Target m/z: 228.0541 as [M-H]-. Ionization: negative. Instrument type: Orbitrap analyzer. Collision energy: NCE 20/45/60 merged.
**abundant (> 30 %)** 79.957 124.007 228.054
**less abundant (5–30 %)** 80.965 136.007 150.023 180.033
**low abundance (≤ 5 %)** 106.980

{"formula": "C6H15NO6S", "smiles": "O=S(=O)(O)CCNC(CO)(CO)CO", "name": "TES"}
